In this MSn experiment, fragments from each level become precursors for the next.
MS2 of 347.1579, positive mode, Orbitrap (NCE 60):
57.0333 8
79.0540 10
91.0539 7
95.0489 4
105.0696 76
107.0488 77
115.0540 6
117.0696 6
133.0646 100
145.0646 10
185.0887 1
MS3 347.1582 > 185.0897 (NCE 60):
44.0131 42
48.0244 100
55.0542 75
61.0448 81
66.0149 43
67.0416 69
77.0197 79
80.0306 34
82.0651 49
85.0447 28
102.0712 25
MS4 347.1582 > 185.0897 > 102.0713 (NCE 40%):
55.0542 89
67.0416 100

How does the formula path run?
C16H22F3N2O3+ -(C10H10O2)-> C6H12F3N2O+ -(CH3F2NO)-> C5H9FN+
Ionized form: [M+H]+. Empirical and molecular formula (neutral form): C16H21F3N2O3. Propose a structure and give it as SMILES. CC(C)C(NC(=O)NC1c2ccccc2OCC1CO)C(F)(F)F.
